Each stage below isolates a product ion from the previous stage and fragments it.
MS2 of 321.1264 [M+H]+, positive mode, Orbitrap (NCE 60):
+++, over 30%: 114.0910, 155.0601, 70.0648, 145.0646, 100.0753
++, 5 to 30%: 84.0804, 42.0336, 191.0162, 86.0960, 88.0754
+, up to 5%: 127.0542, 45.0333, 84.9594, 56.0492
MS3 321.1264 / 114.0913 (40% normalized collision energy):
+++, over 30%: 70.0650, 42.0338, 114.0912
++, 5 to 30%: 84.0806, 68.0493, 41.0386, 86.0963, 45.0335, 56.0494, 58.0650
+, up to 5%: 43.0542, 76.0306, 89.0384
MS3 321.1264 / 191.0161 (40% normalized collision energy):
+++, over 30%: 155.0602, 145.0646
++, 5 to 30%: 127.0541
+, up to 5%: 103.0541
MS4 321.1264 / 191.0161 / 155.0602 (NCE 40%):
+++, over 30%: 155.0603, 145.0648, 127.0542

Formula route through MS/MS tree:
C16H21N2O3S+, minus C10H9NO2S gives C6H12NO+
C16H21N2O3S+, minus C6H14N2O gives C10H7O2S+
Q: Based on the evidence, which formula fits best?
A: C16H20N2O3S
Q: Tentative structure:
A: O=S(=O)(NCCN1CCOCC1)c1ccc2ccccc2c1
